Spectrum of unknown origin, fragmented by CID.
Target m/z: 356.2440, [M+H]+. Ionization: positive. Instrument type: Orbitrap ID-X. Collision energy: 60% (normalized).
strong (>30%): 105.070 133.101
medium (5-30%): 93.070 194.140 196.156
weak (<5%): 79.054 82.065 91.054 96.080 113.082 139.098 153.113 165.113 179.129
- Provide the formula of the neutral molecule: C20H29N5O
- Report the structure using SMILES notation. Cc1ccc(C(C)(C)C(=O)N2CCC(c3nc(N(C)C)n[nH]3)CC2)cc1
